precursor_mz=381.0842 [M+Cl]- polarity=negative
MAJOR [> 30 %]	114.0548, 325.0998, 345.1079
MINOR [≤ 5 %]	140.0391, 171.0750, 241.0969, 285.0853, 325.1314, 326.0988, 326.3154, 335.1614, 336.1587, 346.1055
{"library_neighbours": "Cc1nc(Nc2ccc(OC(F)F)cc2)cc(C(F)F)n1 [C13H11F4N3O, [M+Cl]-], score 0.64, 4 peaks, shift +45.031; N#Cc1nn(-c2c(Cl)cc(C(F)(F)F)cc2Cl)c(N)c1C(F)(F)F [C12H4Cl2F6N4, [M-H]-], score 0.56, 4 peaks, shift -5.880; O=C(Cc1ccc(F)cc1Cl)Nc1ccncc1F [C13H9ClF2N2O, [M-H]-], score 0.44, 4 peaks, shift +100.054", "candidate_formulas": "C15H17F3N2O4 (+2.2 ppm), C11H19FN8S2 (-2.9 ppm), C15H18ClF3N4 (-7.0 ppm), C12H17F2N6O2P (+8.5 ppm), C15H23ClN2O3S (+8.7 ppm); 90 CHNOPSFCl formulas within 10 ppm", "formula": "C15H17F3N2O4", "fragments": "345.1079 C15H16F3N2O4-; 325.0998 C15H15F2N2O4-", "smiles": "COc1ccc(C(NC(=O)NC2CC(C(=O)O)C2)C(F)(F)F)cc1", "instrument": "Bruker timsTOF Pro 2", "collision_energy": "20 eV", "ccs": "187.4"}
